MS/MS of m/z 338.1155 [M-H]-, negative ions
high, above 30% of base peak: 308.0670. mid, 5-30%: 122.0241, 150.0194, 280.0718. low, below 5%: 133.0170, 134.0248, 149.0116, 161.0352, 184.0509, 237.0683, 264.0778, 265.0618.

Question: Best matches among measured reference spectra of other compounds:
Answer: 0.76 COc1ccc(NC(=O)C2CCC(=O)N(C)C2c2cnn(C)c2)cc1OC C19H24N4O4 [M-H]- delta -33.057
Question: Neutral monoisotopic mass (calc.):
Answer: 339.1219
Question: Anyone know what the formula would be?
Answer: C18H17N3O4
Question: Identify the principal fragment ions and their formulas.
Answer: 308.0670 C16H10N3O4-; 280.0718 C15H10N3O3-; 134.0248 C7H4NO2-
Question: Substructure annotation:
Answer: amide, methoxy, benzene ring, pyrazole
Question: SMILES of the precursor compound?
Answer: COc1ccc(NC(=O)c2nn(-c3ccccc3)cc2O)cc1OC
Question: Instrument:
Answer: Bruker timsTOF Pro 2
Question: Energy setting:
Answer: 40 eV
Question: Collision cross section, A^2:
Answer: 199.4
